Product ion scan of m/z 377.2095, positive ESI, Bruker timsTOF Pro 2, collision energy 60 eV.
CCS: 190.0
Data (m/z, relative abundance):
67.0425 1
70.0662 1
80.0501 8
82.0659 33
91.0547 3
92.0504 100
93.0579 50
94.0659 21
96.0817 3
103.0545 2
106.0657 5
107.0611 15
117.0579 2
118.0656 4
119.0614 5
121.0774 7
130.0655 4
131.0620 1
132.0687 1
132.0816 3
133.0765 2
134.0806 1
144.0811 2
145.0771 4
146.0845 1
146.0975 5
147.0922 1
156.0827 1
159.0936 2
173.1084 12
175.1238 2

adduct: [M+H]+
neutral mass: 376.2012
formula: C21H24N6O
groups: amide, tertiary amine, benzene ring, pyridine, piperidine
smiles: c1c(-c2ccccc2)nnn1CC(=O)NC1CCN(Cc2cccnc2)CC1
